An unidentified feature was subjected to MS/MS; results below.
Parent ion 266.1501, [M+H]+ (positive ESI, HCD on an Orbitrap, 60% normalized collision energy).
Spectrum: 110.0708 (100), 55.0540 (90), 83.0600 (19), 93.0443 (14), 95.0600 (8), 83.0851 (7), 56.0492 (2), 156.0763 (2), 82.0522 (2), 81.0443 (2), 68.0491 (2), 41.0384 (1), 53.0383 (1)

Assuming [M+H]+, subtracting the adduct gives 266.1501 - 1.0073 = 265.1428 Da for the neutral.
The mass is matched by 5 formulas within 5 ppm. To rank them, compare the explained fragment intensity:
C13H19N3O3 +0.7 ppm, 100%
C7H20N7O2P +4.6 ppm, 95%
C11H21F2N3S +1.5 ppm, 94%
C13H19N3O3 explains the most fragment signal, so it is taken as the formula (+0.7 ppm, 6 rings plus double bonds).
Observed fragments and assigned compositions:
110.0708 C5H8N3+, loss of C8H12O3; histidine immonium
95.0600 C5H7N2+, loss of C8H13NO3
93.0443 C5H5N2+, loss of C8H15NO3
83.0851 C6H11+, loss of C7H9N3O3
83.0600 C4H7N2+, loss of C9H13NO3
55.0540 C4H7+, loss of C9H13N3O3
Fragment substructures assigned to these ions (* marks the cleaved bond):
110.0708 *NC(*)Cc1cnc[nH]1
95.0600 *C(*)Cc1cnc[nH]1
93.0443 *C(*)Cc1cnc[nH]1
83.0851 *C1CC(C)(C)C1
Identified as CC1(C)CC(C(=O)NC(Cc2cnc[nH]2)C(=O)O)C1 (molecular formula C13H19N3O3).
